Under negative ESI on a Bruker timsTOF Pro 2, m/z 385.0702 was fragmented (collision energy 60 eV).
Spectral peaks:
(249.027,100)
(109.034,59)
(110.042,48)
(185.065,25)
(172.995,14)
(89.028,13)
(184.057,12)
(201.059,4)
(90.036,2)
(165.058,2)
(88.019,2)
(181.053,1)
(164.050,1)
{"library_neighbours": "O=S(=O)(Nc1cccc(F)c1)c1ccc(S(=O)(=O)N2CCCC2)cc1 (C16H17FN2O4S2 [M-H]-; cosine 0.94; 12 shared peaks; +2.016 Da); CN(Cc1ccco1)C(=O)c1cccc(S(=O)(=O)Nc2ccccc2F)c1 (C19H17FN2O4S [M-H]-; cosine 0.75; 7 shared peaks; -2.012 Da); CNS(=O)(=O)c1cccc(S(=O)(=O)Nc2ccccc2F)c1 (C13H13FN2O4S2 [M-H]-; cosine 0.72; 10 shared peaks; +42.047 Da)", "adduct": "[M-H]-", "formula": "C16H19FN2O4S2", "smiles": "CCN(CC)S(=O)(=O)c1ccc(S(=O)(=O)Nc2cccc(F)c2)cc1", "name": "N1,N1-diethyl-N4-(3-fluorophenyl)benzene-1,4-disulfonamide"}
